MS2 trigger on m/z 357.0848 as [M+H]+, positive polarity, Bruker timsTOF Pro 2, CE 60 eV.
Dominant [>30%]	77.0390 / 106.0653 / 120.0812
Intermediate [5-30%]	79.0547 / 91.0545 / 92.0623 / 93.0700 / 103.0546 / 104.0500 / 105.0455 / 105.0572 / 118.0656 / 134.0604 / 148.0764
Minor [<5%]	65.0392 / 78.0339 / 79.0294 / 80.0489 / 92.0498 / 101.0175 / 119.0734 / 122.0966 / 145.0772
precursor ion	C17H17N4OS2+
fragments	120.0812 C8H10N+; 106.0653 C7H8N+; 105.0572 C7H7N+; 79.0547 C6H7+; 77.0390 C6H5+
formula	C17H16N4OS2
groups	amide, aniline nitrogen, benzene ring
smiles	CN(C)c1cccc(C(=O)Nc2ccc(Sc3nncs3)cc2)c1
